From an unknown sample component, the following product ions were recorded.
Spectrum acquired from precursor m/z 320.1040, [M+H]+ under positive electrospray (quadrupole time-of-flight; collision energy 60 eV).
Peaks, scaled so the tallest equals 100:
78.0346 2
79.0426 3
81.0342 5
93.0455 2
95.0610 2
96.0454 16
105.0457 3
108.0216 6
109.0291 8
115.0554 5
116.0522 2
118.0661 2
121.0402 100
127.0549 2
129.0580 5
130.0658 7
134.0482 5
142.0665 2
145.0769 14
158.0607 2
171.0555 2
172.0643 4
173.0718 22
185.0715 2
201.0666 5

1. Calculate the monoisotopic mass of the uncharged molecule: 319.0957
2. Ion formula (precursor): C18H14N3O3+
3. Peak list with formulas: 173.0718 C10H9N2O+; 145.0769 C9H9N2+; 121.0402 C6H5N2O+; 109.0291 C6H5O2+; 96.0454 C5H6NO+
4. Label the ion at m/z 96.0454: C5H6NO+
5. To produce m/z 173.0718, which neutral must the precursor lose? C8H5NO2
6. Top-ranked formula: C18H13N3O3
7. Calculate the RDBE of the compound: 14
8. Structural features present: amide, nitrile, benzene ring, pyridine, furan
9. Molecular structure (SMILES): N#Cc1cccc(OCc2ccoc2C(=O)Nc2ccncc2)c1
